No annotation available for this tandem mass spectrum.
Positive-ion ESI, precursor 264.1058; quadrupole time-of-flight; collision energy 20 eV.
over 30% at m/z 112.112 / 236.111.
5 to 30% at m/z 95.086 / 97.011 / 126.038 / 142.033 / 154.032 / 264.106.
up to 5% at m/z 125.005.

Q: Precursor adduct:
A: [M+H-H2O]+
Q: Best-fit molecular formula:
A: C14H19NO3S
Q: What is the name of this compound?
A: 1-{[2-(thiophen-3-yl)acetamido]methyl}cyclohexane-1-carboxylic acid
Q: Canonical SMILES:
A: O=C(Cc1ccsc1)NCC1(C(=O)O)CCCCC1
